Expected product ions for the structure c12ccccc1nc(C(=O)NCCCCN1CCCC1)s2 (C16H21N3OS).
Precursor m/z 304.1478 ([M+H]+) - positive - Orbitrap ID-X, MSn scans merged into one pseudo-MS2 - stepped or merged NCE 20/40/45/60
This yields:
55.0542:51[C4H7+] 56.0130:13[C2H2NO+] 65.0385:14[C5H5+] 70.0650:4[C4H8N+] 72.0807:6[C4H10N+] 84.0807:7[C5H10N+] 95.0490:3 98.0599:32[C5H8NO+] 109.0105:19 126.1276:19[C8H16N+] 134.0058:10[C7H4NS+] 136.0214:58[C7H6NS+] 152.0164:4 161.0167:4[C8H5N2S+] 162.0008:3[C8H4NOS+] 169.1336:100[C9H17N2O+] 191.0273:8[C9H7N2OS+] 233.0745:7[C12H13N2OS+] 304.1476:100[C16H22N3OS+]
